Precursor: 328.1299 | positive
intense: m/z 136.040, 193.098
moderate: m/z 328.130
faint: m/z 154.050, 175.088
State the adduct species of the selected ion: [M+H]+. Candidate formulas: C17H17N3O4 (+2.2 ppm), C9H21N5O6S (+4.2 ppm), C12H23FNO6P (-6.4 ppm), C9H19ClF5N5 (-7.0 ppm); 50 CHNOPSFCl formulas within 10 ppm. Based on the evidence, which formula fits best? C17H17N3O4. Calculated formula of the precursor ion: C17H18N3O4+. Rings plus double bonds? 11. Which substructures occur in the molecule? amide; nitro; benzene ring; pyridine. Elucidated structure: Cc1cc(=O)c(C(=O)N(Cc2ccc([N+](=O)[O-])cc2)C2CC2)c[nH]1. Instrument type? Bruker timsTOF Pro 2. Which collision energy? 20 eV. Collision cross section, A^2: 182.1.
